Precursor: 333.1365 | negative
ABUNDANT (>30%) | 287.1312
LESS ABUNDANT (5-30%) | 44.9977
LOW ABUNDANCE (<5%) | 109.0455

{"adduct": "[M+HCOO]-", "neutral_mass": "288.1386", "formula": "C15H17FN4O", "fragments": "287.1312 C15H16FN4O-, 109.0455 C7H6F-", "rdbe": "9", "smiles": "Cc1nc2n(n1)CC(NC(=O)Cc1ccc(F)cc1)CC2", "instrument": "Orbitrap ID-X", "collision_energy": "NCE 20%"}
